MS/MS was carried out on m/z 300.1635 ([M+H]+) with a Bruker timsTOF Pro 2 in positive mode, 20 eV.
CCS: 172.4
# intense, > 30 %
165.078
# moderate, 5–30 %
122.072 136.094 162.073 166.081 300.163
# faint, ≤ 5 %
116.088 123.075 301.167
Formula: C13H19F2N5O
Smiles: CC1CN(C(=O)NCc2nc(C3CC3)n[nH]2)CCC1(F)F
